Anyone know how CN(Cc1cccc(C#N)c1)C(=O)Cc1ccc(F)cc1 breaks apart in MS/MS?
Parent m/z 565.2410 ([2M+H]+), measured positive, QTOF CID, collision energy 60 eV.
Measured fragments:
tall [>30%]: [283.124 [C17H16FN2O+]]
medium [5-30%]: [89.040,147.091 [C9H11N2+]]
short [<5%]: [150.070 [C9H9FN+]]
